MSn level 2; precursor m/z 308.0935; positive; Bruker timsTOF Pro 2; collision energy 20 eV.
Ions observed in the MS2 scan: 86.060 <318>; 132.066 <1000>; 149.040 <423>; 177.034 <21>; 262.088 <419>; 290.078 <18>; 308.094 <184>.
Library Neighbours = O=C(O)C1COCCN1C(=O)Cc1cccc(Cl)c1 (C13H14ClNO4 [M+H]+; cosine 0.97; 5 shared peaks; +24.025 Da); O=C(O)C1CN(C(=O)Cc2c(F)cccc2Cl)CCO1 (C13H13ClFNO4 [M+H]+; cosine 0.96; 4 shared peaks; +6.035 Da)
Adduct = [M+H]+
Formula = C15H14FNO5
Fragments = 262.088 C14H13FNO3+, 149.040 C9H6FO+, 132.066 C5H10NO3+, 86.060 C4H8NO+
Rdbe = 9
Smiles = O=C(O)C1COCCN1C(=O)Cc1coc2cc(F)ccc12
Name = 4-[2-(6-fluoro-1-benzofuran-3-yl)acetyl]morpholine-3-carboxylic acid
